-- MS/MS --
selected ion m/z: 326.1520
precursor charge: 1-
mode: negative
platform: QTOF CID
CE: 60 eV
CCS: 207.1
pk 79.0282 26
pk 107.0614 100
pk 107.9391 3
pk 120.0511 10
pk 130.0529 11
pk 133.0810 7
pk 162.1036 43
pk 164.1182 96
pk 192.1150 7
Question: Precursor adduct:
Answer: [M-H]-
Question: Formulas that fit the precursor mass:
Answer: C15H22FN3O4 (-0.5 ppm), C10H23ClFN7O2 (+2.1 ppm), C10H26ClN7OS (-4.7 ppm), C23H21NO (-9.3 ppm); 35 CHNOPSFCl formulas within 10 ppm
Question: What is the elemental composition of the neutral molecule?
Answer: C15H22FN3O4
Question: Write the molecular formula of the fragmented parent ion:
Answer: C15H21FN3O4-
Question: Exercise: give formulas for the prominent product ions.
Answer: 164.1182 C9H14N3-; 162.1036 C9H12N3-; 107.0614 C6H7N2-; 79.0282 C4H3N2-
Question: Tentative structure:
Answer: CCOC(=O)c1[nH]c(C2CCN(C(=O)OCCF)CC2)nc1C
